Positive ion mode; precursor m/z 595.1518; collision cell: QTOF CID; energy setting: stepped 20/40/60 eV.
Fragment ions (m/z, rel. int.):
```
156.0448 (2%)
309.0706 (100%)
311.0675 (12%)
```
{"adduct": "[2M+Na]+", "formula": "C12H18N2O2S2", "precursor_ion": "C24H36N4NaO4S4+", "smiles": "Cc1ccsc1CNC(=O)NCC1(O)CCSC1"}
